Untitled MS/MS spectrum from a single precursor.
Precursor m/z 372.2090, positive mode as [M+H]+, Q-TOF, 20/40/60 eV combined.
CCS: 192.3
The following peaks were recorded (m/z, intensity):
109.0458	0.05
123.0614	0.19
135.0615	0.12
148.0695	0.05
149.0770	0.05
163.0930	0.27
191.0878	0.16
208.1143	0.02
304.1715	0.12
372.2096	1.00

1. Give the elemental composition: C21H26FN3O2
2. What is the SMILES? Cc1cc(CC2(C(=O)NC3CC(Cn4ccnc4)CC3O)CC2)ccc1F
